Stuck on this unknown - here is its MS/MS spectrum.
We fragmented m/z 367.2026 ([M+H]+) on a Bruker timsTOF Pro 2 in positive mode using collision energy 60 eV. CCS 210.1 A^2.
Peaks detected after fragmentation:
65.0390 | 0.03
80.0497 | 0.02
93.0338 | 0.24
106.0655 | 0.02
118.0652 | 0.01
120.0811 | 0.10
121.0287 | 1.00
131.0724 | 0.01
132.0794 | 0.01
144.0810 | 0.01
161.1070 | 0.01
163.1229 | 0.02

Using [M+H]+, the arithmetic 367.2026 - 1.0073 gives 366.1953 Da for M.
Mass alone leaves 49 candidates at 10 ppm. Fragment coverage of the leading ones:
C19H27FN2O4 -0.4 ppm, 100%
C15H26N8OS +0.8 ppm, 100%
C22H26N2O3 +2.7 ppm, 100%
C17H27ClN6O +5.0 ppm, 100%
C16H27N6O2P +5.5 ppm, 100%
Tie-break: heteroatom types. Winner C22H26N2O3 (+2.7 ppm, RDBE 11); runner-up C19H27FN2O4 needs more element kinds.
Fragment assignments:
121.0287 C7H5O2+, loss of C15H22N2O
120.0811 C8H10N+, loss of C14H17NO3
93.0338 C6H5O+, loss of C16H22N2O2
Identified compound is 4-{1-[4-(oxan-4-yloxy)benzoyl]piperidin-4-yl}pyridine; C22H26N2O3; O=C(c1ccc(OC2CCOCC2)cc1)N1CCC(c2ccncc2)CC1
